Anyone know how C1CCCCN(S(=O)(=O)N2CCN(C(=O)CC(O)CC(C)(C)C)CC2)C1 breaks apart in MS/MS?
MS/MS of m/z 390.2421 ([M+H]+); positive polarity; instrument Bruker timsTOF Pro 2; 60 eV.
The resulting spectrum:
low (<5%) at m/z 69.071 [C5H9+]	125.096 [C8H13O+]	162.060 [C6H12NO2S+].
mid (5-30%) at m/z 83.087 [C6H11+]	98.097 [C6H12N+]	97.102 [C7H13+]	70.066 [C4H8N+]	166.124 [C10H16NO+].
high (>30%) at m/z 100.113 [C6H14N+]	149.038	85.077 [C4H9N2+]	83.061 [C4H7N2+].
